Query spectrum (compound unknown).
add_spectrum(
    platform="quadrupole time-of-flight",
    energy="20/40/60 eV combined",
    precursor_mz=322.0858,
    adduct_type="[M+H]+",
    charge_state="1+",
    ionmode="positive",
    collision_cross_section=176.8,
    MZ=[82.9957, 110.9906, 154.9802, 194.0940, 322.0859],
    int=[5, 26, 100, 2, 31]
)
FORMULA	C14H15N3O4S
SMILES	n1c(C)noc1C1CCN(C(=O)c2ccc(C(=O)O)s2)CC1
NAME	5-[4-(3-methyl-1,2,4-oxadiazol-5-yl)piperidine-1-carbonyl]thiophene-2-carboxylic acid
